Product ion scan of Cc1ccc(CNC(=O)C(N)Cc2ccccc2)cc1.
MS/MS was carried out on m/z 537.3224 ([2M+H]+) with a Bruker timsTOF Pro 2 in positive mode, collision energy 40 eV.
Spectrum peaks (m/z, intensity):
105.0704:98
120.0820:52
122.0966:10
165.1004:3
177.1006:3
195.1185:8
224.1437:12
252.1361:6
269.1650:100
